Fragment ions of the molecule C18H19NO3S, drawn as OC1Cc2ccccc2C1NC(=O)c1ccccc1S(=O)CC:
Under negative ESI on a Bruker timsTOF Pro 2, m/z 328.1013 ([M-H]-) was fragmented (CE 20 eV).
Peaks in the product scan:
123.015 4 C6H5NS-
144.046 5 C9H6NO-
146.062 46 C9H8NO-
151.009 5 C7H5NOS-
152.017 4 C7H6NOS-
179.017 4 C9H7O2S-
234.092 3 C16H12NO-
238.069 5 C15H12NS-
252.103 6 C16H14NO2-
264.050 9 C16H10NOS-
281.053 3 C16H11NO2S-
282.060 100 C16H12NO2S-
299.062 48 C16H13NO3S-
300.069 26 C16H14NO3S-
328.101 26 C18H18NO3S-
Collision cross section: 177.4
